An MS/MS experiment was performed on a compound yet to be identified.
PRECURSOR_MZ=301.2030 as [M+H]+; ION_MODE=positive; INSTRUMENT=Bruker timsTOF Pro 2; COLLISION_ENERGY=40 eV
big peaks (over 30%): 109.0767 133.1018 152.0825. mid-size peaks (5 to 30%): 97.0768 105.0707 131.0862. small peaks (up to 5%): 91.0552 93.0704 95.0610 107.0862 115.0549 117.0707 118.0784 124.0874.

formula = C17H24N4O
smiles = Cc1cc(CNC(=O)NC(C)c2cccc(C)c2C)n(C)n1
